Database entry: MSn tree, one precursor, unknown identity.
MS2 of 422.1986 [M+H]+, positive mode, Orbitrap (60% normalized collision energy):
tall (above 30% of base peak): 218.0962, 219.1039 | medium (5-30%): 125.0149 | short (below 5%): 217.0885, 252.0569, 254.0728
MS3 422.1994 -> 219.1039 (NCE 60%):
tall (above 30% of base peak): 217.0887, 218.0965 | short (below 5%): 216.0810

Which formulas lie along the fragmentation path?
C25H29ClN3O+ -(C9H16ClN2O)-> C16H13N+
Elemental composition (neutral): C25H28ClN3O
Compound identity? 1-({1-[(3-CHLOROPHENYL)METHYL]-1H-INDOL-2-YL}METHYL)-N-CYCLOPROPYLPIPERIDINE-4-CARBOXAMIDE
Deduced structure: O=C(NC1CC1)C1CCN(Cc2cc3ccccc3n2Cc2cccc(Cl)c2)CC1
